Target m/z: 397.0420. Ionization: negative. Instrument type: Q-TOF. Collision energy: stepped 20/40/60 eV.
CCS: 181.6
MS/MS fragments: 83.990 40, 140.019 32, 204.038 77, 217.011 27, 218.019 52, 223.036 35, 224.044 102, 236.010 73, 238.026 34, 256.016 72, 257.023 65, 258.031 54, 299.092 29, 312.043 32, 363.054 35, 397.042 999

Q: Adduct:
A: [M-H]-
Q: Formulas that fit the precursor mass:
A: C13H14F4N4O2S2 (-0.4 ppm), C17H10N4O8 (-1.5 ppm), C23H11ClN2O3 (+8.7 ppm); 247 CHNOPSFCl formulas within 10 ppm
Q: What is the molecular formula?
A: C13H14F4N4O2S2
Q: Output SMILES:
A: O=S(=O)(NCCCF)c1cnc(NCc2nccs2)c(C(F)(F)F)c1
